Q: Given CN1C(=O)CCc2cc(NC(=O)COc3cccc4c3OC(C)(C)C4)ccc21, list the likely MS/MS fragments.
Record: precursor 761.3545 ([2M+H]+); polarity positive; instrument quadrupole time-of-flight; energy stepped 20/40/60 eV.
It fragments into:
381.1806,"100"
219.1108,"3"
189.1040,"2"
177.1038,"7"
177.0913,"4"
161.0703,"2"
